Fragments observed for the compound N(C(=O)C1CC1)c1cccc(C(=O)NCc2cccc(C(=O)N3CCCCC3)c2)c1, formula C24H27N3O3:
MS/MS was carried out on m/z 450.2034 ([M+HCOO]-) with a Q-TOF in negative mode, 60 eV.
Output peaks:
160.0769 100 C10H10NO-
188.1074 49 C12H14NO-
84.0456 35 C4H6NO-
404.1988 33 C24H26N3O3-
92.0507 20 C6H6N-
243.1150 14 C14H15N2O2-
336.1701 10 C20H22N3O2-
215.1211 7 C13H15N2O-
268.1088 6 C15H14N3O2-
159.0665 5
336.1805 4
213.1042 3 C13H13N2O-
121.0307 2
225.1011 2 C14H13N2O-
362.1487 2 C21H20N3O3-
104.0492 2 C7H6N-
CCS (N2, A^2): 207.8
